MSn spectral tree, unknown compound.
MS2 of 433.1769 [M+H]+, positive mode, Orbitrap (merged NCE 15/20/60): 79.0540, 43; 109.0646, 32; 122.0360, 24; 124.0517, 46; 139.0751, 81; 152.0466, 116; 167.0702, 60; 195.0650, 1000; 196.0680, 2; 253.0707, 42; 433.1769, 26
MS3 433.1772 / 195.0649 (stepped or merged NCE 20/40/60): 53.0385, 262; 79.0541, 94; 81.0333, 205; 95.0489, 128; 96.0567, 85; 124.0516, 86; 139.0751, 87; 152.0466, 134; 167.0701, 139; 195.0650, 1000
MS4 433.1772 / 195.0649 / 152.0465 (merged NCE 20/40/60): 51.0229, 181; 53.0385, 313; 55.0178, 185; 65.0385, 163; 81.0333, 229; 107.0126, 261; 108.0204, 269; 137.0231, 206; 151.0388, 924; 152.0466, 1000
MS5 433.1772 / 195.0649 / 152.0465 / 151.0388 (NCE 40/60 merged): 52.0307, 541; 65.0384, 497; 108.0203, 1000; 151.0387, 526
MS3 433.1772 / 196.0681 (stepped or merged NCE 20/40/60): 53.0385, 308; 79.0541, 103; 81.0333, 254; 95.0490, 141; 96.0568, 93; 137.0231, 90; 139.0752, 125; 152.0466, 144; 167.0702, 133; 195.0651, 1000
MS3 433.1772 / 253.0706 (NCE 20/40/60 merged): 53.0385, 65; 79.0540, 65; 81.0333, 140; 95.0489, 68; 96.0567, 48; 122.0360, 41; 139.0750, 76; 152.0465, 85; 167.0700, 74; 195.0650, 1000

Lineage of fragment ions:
C22H26FN2O6+, minus C12H15FN2O2 gives C10H11O4+, minus C2H3O gives C8H8O3+, minus H gives C8H7O3+
C22H26FN2O6+, minus C10H13FN2 gives C12H13O6+
{"formula": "C22H25FN2O6", "name": "2-[4-(2-FLUOROPHENYL)PIPERAZIN-1-YL]-2-OXOETHYL 3,4,5-TRIMETHOXYBENZOATE", "smiles": "COc1cc(C(=O)OCC(=O)N2CCN(c3ccccc3F)CC2)cc(OC)c1OC"}
